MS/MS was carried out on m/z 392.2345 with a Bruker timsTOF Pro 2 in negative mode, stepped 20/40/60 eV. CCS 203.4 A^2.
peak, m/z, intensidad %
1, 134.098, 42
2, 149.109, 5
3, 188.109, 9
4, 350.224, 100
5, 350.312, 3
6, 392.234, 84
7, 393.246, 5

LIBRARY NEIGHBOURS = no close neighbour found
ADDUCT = [M-H]-
NEUTRAL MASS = 393.2416
FORMULA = C24H31N3O2
PRECURSOR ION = C24H30N3O2-
FRAGMENTS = 350.224 C22H28N3O-; 188.109 C12H14NO-; 149.109 C9H13N2-; 134.098 C9H12N-
SMILES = CCN(CCNC(=O)CCC1CN(C(C)=O)c2ccccc21)c1cccc(C)c1
